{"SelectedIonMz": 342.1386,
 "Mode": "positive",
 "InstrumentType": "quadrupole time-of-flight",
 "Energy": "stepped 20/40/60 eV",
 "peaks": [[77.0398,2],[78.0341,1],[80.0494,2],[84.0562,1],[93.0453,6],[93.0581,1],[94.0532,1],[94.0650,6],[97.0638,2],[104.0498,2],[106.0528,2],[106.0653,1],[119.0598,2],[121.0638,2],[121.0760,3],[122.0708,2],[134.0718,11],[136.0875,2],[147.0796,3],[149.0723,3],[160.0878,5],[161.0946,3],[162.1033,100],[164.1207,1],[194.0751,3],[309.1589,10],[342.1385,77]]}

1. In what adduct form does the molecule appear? [M+H]+
2. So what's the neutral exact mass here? 341.1310
3. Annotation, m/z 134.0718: C7H8N3+
4. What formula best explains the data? C17H19N5OS
5. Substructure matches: methoxy; thioether; benzene ring; imidazole
6. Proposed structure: S(Cc1nnc(C2CC2)n1C1CC1)c1nc2ccc(OC)cc2[nH]1
